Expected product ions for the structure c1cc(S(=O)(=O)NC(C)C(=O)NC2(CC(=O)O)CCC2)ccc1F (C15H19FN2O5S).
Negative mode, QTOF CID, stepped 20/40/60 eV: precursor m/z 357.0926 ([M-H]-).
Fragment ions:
above 30% of base peak: 95.0308 [C6H4F-], 158.9922 [C6H4FO2S-], 174.0029 [C6H5FNO2S-], 245.0406 [C9H10FN2O3S-], 357.0935 [C15H18FN2O5S-]
5-30%: 110.0415, 197.0934 [C9H13N2O3-], 200.0184 [C8H7FNO2S-]
CCS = 172.4
